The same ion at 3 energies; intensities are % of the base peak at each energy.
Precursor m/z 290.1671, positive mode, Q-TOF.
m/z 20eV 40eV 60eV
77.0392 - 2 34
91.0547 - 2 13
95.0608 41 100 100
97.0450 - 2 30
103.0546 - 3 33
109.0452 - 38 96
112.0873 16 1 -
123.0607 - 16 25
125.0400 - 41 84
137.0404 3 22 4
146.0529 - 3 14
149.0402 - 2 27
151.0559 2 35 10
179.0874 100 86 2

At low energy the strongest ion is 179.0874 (C11H12FO+), but at high energy 95.0608 (C5H7N2+) outgrows it.
{"adduct": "[M+H]+", "fragments": "179.0874 C11H12FO+, 151.0559 C9H8FO+, 149.0402 C9H6FO+, 146.0529 C10H7F+, 137.0404 C8H6FO+, 125.0400 C7H6FO+, 123.0607 C8H8F+, 112.0873 C5H10N3+", "formula": "C16H20FN3O", "smiles": "Cn1cnc(CNC2CC(C)(C)Oc3ccc(F)cc32)c1"}
